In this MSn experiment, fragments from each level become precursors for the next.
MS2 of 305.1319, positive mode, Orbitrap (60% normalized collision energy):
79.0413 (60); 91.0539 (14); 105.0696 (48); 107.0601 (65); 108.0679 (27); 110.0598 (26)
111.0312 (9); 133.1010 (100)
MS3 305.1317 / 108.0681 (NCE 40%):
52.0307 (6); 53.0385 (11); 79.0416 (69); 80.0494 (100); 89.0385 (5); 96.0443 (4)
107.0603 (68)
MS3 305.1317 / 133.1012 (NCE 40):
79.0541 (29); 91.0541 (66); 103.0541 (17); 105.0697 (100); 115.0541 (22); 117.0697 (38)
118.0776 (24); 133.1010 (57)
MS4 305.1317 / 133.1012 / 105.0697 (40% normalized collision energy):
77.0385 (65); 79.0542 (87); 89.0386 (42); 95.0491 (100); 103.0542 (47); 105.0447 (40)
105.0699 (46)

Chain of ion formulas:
C16H21N2O2S+, minus C10H13O2S gives C6H8N2+
C16H21N2O2S+, minus C6H8N2O2S gives C10H13+, minus C2H4 gives C8H9+
- Adduct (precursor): [M+H]+
- Suggest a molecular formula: C16H20N2O2S
- Please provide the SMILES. O=S(=O)(NCc1ccccn1)c1c(C)c(C)cc(C)c1C
